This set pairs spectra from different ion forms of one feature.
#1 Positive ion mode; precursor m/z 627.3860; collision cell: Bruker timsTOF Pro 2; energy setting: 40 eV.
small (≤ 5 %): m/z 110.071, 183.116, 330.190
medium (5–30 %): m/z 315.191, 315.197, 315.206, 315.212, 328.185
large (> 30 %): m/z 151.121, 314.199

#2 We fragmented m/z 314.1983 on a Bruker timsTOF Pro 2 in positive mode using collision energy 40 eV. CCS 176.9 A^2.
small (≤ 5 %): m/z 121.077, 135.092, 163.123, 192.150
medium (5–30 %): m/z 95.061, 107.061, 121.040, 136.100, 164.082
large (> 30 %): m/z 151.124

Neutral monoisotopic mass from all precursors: 313.1894 from 627.3860 as [2M+H]+, 313.1910 from 314.1983 as [M+H]+.
Formula	C17H23N5O
Fragments	from the [M+H]+ precursor, 164.082 C8H10N3O+, 151.124 C9H15N2+, 136.100 C8H12N2+, 121.040 C6H5N2O+, 107.061 C6H7N2+
Smiles	CC(C)c1nc2c(n1C)CCN(CC(=O)Nc1cccnc1)C2
Name	2-[1-methyl-2-(propan-2-yl)-1H,4H,5H,6H,7H-imidazo[4,5-c]pyridin-5-yl]-N-(pyridin-3-yl)acetamide
